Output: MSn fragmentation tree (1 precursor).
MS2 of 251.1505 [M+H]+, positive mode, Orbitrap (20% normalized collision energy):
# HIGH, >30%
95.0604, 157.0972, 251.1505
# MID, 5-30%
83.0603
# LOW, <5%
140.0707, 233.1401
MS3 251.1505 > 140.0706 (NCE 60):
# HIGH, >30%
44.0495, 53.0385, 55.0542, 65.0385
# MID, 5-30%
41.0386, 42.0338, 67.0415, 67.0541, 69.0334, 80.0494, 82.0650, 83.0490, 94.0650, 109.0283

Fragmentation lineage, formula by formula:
C12H19N4O2+ -(C5H9N3)-> C7H10NO2+
- Formula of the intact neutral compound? C12H18N4O2
- Deduced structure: Cc1[nH]cnc1CNC(=O)C12CNCC1COC2
